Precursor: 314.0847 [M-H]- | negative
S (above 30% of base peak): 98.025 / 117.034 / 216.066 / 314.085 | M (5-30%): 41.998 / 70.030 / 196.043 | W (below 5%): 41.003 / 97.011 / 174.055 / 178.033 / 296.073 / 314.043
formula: C17H17NO3S
fragments: 216.066 C12H10NO3-; 117.034 C8H5O-; 98.025 C4H4NO2-
diagnostic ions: 41.998 = cyanate
smiles: C(C)(O)(CNC(=O)c1cc2ccccc2o1)Cc1ccsc1
instrument: Orbitrap ID-X, MSn scans merged into one pseudo-MS2
collision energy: stepped or merged NCE 20/30/40/60
